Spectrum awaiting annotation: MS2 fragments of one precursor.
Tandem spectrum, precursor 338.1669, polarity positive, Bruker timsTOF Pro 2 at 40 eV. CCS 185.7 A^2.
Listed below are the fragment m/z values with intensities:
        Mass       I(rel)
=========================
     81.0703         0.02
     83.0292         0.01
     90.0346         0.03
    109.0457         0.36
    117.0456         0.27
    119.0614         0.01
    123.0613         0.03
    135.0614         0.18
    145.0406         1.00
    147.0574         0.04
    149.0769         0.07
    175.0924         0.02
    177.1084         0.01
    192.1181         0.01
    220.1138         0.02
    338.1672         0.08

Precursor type [M+H]+; M(neutral) = 338.1669 - 1.0073 = 337.1596 Da.
Got 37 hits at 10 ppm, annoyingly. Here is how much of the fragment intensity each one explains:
C12H22ClF2N7 +0.9 ppm, 69%
C17H21F2N3O2 -1.7 ppm, 98%
C20H20FN3O +1.7 ppm, 97%
C15H23N5O2S +7.1 ppm, 65%
C17H24FN3OS -8.3 ppm, 97%
C20H20FN3O and C17H21F2N3O2 explain the fragments about equally well. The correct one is C20H20FN3O (+1.7 ppm, RDBE 12).
Fragment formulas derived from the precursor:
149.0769 C10H10F+, loss of C10H11N3O
147.0574 C8H7N2O+, loss of C12H14FN
145.0406 C8H5N2O+, loss of C12H16FN
135.0614 C9H8F+, loss of C11H13N3O
109.0457 C7H6F+, loss of C13H15N3O; fluorobenzyl
Our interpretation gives 4-{4-[(3-fluorophenyl)methyl]piperidine-1-carbonyl}-1H-indazole (C20H20FN3O): O=C(c1cccc2[nH]ncc12)N1CCC(Cc2cccc(F)c2)CC1
